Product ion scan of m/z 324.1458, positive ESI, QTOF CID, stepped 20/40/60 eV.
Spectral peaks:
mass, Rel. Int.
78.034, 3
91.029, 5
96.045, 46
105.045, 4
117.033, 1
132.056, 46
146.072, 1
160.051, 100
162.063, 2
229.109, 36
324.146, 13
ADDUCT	[M+H]+
CANDIDATE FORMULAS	C9H19ClFN9O (0.0 ppm), C17H17N5O2 (+0.9 ppm), C13H22FNO7 (+1.5 ppm), C14H21ClF3N3 (+2.8 ppm), C13H23ClFN3O3 (-8.3 ppm); 35 CHNOPSFCl formulas within 10 ppm
FORMULA	C17H17N5O2
GROUPS	amide; pyridine; pyrrolidine; imidazole
SMILES	Cn1cnc2cc(C(=O)N3CCC(Oc4ccncc4)C3)cnc21
